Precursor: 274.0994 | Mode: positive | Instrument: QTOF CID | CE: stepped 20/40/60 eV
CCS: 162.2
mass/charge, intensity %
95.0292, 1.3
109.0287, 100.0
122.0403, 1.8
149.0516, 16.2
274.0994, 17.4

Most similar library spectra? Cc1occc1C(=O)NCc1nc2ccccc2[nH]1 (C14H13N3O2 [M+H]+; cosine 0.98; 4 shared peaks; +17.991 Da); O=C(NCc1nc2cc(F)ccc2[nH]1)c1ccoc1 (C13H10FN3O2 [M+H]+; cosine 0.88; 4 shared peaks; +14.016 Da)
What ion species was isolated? [M+H]+
Assigned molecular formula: C14H12FN3O2
Which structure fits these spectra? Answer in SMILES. Cc1occc1C(=O)NCc1nc2cc(F)ccc2[nH]1
